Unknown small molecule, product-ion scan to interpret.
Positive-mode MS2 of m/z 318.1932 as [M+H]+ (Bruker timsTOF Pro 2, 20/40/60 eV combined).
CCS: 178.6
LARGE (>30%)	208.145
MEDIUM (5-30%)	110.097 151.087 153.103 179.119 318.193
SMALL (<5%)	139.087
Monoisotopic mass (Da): 317.1852. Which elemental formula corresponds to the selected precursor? C16H24N5O2+. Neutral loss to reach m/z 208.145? C5H6N2O. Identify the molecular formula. C16H23N5O2. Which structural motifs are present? tertiary amine, piperidine. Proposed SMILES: n1oc(CN2CCCC(c3nnc(CC)o3)C2C)nc1C1CC1.
